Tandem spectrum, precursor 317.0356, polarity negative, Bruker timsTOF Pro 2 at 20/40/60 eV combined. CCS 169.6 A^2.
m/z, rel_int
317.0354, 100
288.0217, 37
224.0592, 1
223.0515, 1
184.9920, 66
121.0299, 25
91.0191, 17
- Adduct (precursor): [M-H]-
- State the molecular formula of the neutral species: C13H10N4O4S
- Peak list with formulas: 184.9920 C7H5O4S-; 121.0299 C7H5O2-; 91.0191 C6H3O-
- Rings/DBs: 11
- Tentative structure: O=S(=O)(Nc1ccc2[nH]nnc2c1)c1ccc2c(c1)OCO2
